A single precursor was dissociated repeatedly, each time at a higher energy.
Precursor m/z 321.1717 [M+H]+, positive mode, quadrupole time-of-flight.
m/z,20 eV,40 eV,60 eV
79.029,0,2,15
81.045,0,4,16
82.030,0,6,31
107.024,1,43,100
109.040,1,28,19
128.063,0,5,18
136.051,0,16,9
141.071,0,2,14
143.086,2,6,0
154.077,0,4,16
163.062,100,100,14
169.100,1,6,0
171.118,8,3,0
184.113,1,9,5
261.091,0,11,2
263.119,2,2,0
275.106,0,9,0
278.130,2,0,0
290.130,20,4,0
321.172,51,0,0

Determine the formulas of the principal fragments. 290.130 C18H16N3O+; 261.091 C16H11N3O+; 163.062 C7H7N4O+; 154.077 C12H10+; 141.071 C11H9+; 136.051 C6H6N3O+; 128.063 C10H8+
Molecular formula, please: C19H20N4O
Can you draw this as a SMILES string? CCc1ccc(C2=CCN(c3ncnc4onc(C)c34)CC2)cc1
